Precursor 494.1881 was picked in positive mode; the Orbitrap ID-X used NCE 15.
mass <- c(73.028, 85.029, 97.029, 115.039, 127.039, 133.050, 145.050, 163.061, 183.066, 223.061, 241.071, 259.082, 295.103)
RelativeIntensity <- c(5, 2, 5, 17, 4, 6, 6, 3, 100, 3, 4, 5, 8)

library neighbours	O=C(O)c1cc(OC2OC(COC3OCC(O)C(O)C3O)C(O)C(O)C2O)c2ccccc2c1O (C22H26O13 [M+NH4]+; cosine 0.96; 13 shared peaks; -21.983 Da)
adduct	[M+NH4]+
formula	C20H28O13
precursor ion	C20H32NO13+
class	Organooxygen compounds / Carbohydrates and carbohydrate conjugates
groups	ester; alcohol; methoxy; glycoside; benzene ring
name	Primeverin
smiles	COC(=O)c1ccc(OC)cc1OC1OC(COC2OCC(O)C(O)C2O)C(O)C(O)C1O
